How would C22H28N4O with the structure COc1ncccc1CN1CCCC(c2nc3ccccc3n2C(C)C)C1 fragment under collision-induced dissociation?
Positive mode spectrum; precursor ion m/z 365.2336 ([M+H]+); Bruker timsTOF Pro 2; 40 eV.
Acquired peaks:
<mass_to_charge>92.050 94.066 122.061 145.076 165.103 173.108 187.123 215.155 216.150 242.166 323.187 365.234</mass_to_charge>
<intensity>56 11 100 3 5 7 6 4 6 4 5 20</intensity>
Ion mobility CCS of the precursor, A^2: 187.0
